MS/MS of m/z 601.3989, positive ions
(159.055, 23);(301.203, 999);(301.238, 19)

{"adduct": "[2M+H]+", "neutral_mass": "300.1950", "formula": "C17H24N4O", "smiles": "CCC(C)N1CCN(C(=O)c2ccc3c(c2)ncn3C)CC1", "instrument": "Bruker timsTOF Pro 2", "collision_energy": "20 eV", "ccs": "257.6"}
